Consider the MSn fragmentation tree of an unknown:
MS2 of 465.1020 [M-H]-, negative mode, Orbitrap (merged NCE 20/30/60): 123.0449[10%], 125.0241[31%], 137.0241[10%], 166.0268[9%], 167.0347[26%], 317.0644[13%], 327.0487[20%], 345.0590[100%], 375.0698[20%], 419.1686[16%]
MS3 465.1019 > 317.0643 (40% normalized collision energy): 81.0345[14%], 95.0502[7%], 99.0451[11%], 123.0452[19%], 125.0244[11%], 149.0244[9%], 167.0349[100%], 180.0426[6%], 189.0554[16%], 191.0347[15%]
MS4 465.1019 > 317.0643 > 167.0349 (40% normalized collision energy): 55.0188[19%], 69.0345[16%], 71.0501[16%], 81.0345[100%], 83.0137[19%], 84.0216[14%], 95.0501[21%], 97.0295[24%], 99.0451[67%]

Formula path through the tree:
C21H21O12- -(C5H8O5)-> C16H13O7- -(C8H6O3)-> C8H7O4-
{"formula": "C21H22O12", "class": "Phenylpropanoids and polyketides > Flavonoids > Flavonoid glycosides", "smiles": "C1(=O)c2c(cc(O)c(C3OC(CO)C(O)C(O)C3O)c2O)OC(c2ccc(O)c(O)c2)C1O", "name": "Ulmoside A"}
